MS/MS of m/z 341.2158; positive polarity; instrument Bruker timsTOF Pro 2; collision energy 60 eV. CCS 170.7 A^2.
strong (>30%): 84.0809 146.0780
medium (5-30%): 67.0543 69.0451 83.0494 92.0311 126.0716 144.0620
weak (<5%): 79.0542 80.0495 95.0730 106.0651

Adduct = [M+H]+
Formula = C17H26F2N4O
Smiles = FC(F)CN1CCC(CC(=O)NC2CCCC2n2ccnc2)CC1
